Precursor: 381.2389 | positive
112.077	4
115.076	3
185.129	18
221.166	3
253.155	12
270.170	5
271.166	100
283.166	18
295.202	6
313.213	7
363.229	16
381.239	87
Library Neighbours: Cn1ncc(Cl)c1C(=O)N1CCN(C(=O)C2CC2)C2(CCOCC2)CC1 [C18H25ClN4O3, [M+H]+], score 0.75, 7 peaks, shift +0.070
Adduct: [M+H]+
Formula: C20H32N2O5
Precursor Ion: C20H33N2O5+
Smiles: O=C(COCC1CCCO1)N1CCN(C(=O)C2CC2)C2(CCOCC2)CC1
Instrument: Bruker timsTOF Pro 2
Collision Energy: 20 eV
Ccs: 185.2
